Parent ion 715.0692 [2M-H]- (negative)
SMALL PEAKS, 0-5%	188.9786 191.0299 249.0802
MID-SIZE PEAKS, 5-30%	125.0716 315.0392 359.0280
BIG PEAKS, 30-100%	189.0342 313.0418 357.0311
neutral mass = 358.0390
formula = C14H15ClN2O5S
fragments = 313.0418 C13H14ClN2O3S-, 189.0342 C6H9N2O3S-, 125.0716 C6H9N2O-
name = 5-chloro-3-[(3-cyclopropyl-4-oxoimidazolidin-1-yl)sulfonyl]-2-methylbenzoic acid
smiles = Cc1c(C(=O)O)cc(Cl)cc1S(=O)(=O)N1CC(=O)N(C2CC2)C1
instrument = Bruker timsTOF Pro 2
collision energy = 40 eV
ccs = 253.3
